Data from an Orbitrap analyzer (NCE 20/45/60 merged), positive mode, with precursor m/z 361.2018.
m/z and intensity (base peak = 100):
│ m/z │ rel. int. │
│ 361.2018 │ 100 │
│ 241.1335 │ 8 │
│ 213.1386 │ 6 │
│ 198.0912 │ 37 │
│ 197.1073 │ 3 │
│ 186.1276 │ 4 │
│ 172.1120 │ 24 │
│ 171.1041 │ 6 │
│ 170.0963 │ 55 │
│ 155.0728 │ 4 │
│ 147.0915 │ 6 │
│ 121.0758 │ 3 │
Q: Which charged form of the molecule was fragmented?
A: [M+H]+
Q: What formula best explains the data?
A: C22H24N4O
Q: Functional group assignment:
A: amide, aniline nitrogen, benzene ring, pyridine, piperazine
Q: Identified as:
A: 2,6,8-TRIMETHYL-4-[4-(PYRIDIN-2-YL)PIPERAZINE-1-CARBONYL]QUINOLINE
Q: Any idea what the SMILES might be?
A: Cc1cc(C)c2nc(C)cc(C(=O)N3CCN(c4ccccn4)CC3)c2c1
